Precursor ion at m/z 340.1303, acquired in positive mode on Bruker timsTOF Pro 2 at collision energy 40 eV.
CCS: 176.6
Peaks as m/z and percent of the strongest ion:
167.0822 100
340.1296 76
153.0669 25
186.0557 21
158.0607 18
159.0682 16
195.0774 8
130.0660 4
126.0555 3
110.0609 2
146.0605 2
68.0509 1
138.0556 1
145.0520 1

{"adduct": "[M+H]+", "formula": "C18H17N3O4", "smiles": "CN1C(=O)C2CN(C(=O)Cn3ccc(=O)c4ccccc43)CC2C1=O"}
